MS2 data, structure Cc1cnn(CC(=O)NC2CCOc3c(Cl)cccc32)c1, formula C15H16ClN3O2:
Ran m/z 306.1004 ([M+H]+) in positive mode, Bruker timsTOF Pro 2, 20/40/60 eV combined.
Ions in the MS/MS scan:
77.0395 | 12 <C6H5+>
95.0611 | 8 <C5H7N2+>
103.0549 | 40 <C8H7+>
131.0496 | 10 <C9H7O+>
132.0575 | 15
139.0315 | 35 <C8H8Cl+>
140.0824 | 13 <C6H10N3O+>
167.0265 | 100 <C9H8ClO+>
Ion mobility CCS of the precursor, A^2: 177.3
